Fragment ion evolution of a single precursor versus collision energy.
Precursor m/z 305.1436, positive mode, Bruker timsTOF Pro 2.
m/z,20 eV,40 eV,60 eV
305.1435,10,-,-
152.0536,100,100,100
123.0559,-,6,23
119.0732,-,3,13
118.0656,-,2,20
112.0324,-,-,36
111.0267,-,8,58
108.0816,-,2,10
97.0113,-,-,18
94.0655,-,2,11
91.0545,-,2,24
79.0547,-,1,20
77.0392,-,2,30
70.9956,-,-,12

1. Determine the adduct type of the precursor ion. [M+H]+
2. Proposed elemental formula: C15H20N4OS
3. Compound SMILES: Cc1cc(C(=O)N(C)Cc2nc3c(s2)CCCC3)n(C)n1
